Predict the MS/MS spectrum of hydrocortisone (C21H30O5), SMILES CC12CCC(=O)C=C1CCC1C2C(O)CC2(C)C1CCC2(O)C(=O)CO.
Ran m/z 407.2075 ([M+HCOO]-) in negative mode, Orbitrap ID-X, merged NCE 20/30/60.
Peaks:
331.1896 100
282.1250 26
44.9978 19
125.0606 14
297.1483 13
407.2054 7
189.0916 4
329.1741 4
369.0992 4
315.1587 4
361.2002 3
